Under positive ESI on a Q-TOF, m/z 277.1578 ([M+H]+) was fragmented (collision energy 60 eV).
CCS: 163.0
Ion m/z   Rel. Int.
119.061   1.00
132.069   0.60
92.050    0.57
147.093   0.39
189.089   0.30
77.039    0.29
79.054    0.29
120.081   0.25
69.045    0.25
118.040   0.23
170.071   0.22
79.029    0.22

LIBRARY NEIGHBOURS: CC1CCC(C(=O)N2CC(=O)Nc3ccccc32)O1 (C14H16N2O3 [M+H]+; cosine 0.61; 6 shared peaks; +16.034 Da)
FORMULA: C13H17FN6
GROUPS: piperidine; pyrazole; pyrimidine
SMILES: CC1(F)CCCN(c2cc(-n3cccn3)nc(N)n2)C1
